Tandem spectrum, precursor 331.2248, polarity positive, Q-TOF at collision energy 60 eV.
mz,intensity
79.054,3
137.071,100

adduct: [M+H]+
formula: C17H26N6O
smiles: Cc1nn(C)c(C)c1C(=O)N1CCCC(c2nncn2C(C)C)C1
